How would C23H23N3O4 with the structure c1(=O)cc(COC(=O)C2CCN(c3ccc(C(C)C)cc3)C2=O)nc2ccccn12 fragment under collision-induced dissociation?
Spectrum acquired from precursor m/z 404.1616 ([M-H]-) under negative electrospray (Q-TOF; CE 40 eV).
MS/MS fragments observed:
m/z       INTENSITY assignment
=============================
93.0455   9.4
131.0616  96.7      C8H7N2-
145.0410  6.5       C8H5N2O-
147.0564  45.2      C8H7N2O-
157.0406  26.3      C9H5N2O-
174.1288  8.9       C12H16N-
175.0517  100.0     C9H7N2O2-
202.1246  10.8      C13H16NO-
